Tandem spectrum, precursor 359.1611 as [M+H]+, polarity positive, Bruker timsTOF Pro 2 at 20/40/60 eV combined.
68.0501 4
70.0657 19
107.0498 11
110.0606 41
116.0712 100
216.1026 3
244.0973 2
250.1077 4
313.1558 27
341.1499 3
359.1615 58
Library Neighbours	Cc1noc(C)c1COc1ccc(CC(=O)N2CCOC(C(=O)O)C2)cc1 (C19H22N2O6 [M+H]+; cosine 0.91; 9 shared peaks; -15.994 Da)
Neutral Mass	358.1529
Formula	C19H22N2O5
Smiles	Cc1noc(C)c1COc1ccc(CC(=O)N2CCCC2C(=O)O)cc1
